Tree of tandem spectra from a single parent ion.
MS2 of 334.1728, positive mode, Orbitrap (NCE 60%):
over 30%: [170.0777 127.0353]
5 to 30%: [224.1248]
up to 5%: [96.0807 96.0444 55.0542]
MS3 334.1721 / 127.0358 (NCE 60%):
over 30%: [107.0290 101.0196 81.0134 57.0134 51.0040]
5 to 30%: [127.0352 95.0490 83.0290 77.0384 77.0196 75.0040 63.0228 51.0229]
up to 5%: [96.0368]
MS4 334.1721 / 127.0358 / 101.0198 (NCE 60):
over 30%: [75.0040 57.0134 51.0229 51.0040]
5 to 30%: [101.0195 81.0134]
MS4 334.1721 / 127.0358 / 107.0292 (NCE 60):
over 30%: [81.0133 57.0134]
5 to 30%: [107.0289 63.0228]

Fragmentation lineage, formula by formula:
C18H22F2N3O+, minus C11H17N3O gives C7H5F2+, minus C2H2 gives C5H3F2+
C18H22F2N3O+, minus C11H17N3O gives C7H5F2+, minus FH gives C7H4F+
Question: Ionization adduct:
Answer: [M+H]+
Question: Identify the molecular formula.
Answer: C18H21F2N3O
Question: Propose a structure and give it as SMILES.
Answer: C1CC(COc2ncc(C)cn2)CN(Cc2cc(F)cc(F)c2)C1
